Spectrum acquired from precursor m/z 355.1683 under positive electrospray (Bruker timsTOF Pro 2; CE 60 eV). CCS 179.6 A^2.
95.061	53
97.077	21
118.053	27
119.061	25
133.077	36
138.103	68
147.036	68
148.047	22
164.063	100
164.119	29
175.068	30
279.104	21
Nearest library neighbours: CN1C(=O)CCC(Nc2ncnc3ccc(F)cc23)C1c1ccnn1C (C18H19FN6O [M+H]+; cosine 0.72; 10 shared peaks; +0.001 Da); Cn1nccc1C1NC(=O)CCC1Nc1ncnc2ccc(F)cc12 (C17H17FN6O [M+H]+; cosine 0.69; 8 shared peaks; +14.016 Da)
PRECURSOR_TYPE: [M+H]+
Formulas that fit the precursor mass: C18H19FN6O (+1.7 ppm), C16H24FN4O2P (-3.0 ppm), C12H24ClFN6O3 (+7.8 ppm); 61 CHNOPSFCl formulas within 10 ppm
Top-ranked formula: C18H19FN6O
Give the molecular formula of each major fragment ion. 164.063 C8H7FN3+, 147.036 C8H4FN2+, 138.103 C7H12N3+
Structure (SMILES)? CN1C(=O)CCC(Nc2ncnc3cccc(F)c23)C1c1ccnn1C
